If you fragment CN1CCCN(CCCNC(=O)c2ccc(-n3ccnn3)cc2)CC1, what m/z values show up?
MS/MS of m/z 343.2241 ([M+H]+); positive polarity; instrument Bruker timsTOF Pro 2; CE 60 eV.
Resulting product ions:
#Peak m/z  Relative  Annotation
75.023  33  C6H3+
89.039  138  C7H5+
104.026  115
116.050  333  C8H6N+
144.045  1000  C9H6NO+
